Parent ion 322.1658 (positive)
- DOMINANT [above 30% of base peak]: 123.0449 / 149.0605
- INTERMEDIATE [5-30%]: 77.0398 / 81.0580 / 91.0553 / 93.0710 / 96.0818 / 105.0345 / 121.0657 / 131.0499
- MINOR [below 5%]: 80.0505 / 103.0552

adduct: [M+H]+
neutral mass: 321.1576
formula: C17H23NO5
smiles: COCC1(O)CCN(C(=O)Cc2ccc3c(c2)OCCO3)CC1
instrument: Bruker timsTOF Pro 2
collision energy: 60 eV
ccs: 178.8
